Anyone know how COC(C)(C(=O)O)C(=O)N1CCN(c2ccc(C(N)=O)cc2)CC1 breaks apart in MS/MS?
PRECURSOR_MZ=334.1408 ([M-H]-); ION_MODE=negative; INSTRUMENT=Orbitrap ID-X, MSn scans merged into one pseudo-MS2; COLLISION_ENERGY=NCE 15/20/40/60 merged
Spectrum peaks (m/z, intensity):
41.998 999 CNO-
85.029 95 C4H5O2-
92.051 21 C6H6N-
96.045 38 C5H6NO-
116.051 31 C8H6N-
118.066 36 C8H8N-
128.072 26 C6H10NO2-
134.061 74 C8H8NO-
135.056 49 C7H7N2O-
147.056 409 C8H7N2O-
149.072 34 C8H9N2O-
161.072 231 C9H9N2O-
204.114 327 C11H14N3O-
274.120 85 C14H16N3O3-
275.127 33
290.151 997 C15H20N3O3-
307.117 90 C14H17N3O5-
